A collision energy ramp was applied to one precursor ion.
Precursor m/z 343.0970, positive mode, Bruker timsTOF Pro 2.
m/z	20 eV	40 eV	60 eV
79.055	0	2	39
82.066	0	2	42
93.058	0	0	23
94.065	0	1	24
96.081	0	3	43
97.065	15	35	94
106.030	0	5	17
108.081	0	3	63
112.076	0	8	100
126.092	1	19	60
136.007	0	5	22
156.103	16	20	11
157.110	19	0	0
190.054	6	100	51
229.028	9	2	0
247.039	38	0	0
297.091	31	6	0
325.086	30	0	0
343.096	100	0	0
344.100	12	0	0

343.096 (C14H19N2O6S+) is most intense at low collision energy but is overtaken by 112.076 (C6H10NO+) at high collision energy.
{"adduct": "[M+H]+", "fragments": "325.086 C14H17N2O5S+; 297.091 C13H17N2O4S+; 247.039 C8H11N2O5S+; 190.054 C7H12NO3S+; 157.110 C8H15NO2+; 156.103 C8H14NO2+; 136.007 C3H6NO3S+; 126.092 C7H12NO+", "formula": "C14H18N2O6S", "smiles": "n1cc(S(=O)(=O)N2CCOC3(CCOCC3)C2)ccc1C(=O)O"}
